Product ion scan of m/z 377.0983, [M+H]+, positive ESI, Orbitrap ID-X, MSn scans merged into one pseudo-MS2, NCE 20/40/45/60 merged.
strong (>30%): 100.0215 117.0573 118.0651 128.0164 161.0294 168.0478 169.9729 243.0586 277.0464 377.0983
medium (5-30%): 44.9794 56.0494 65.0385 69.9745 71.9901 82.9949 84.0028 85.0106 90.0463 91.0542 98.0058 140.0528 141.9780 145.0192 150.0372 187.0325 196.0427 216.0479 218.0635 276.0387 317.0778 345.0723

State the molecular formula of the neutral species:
C18H20N2O3S2
Translate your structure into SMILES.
O(C)C(=O)C(CC)Sc1nc2c(c(=O)n1-c1ccc(C)cc1)SCC2
